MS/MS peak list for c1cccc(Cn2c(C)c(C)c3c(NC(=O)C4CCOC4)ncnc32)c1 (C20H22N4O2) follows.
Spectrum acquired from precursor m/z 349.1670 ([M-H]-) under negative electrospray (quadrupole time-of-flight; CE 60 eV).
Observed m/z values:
144.0568(16)
159.0678(5)
160.0756(3)
184.0886(5)
185.0837(5)
187.0627(100)
213.0784(5)
227.0949(2)
Collision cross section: 193.3
